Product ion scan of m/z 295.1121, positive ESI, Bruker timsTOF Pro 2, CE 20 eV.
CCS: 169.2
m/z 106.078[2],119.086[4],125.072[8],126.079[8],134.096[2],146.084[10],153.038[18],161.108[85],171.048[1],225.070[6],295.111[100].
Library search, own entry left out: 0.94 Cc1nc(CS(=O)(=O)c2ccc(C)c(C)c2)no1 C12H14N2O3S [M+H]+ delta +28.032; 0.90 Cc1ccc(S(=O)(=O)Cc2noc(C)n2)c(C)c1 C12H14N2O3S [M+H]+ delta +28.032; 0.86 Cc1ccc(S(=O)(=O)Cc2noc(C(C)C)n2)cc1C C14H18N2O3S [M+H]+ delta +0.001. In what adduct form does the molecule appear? [M+H]+. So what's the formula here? C14H18N2O3S. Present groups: sulfone, benzene ring. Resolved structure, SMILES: CCCc1nc(CS(=O)(=O)c2ccc(C)c(C)c2)no1.
